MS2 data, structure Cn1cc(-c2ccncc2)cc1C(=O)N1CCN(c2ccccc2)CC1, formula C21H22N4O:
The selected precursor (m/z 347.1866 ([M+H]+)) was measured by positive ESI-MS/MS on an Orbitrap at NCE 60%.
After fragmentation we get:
Peak m/z;Abund
104.0494;57
118.0651;84
119.0729;95
120.0807;79
130.0651;51
157.0761;447
158.0838;701
159.0916;603
171.0918;198
172.0996;160
185.0710;966
185.1076;71
187.0867;158
201.1024;71
214.0977;227
226.0978;250
228.1134;323
347.1866;999
